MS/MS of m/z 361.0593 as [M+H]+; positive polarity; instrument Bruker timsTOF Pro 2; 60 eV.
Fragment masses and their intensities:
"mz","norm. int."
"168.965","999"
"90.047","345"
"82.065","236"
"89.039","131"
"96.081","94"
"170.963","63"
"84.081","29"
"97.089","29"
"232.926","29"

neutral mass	360.0507
formula	C14H21BrN2O2S
rdbe	5
smiles	CNCC1CCCN(S(=O)(=O)c2cccc(C)c2Br)C1
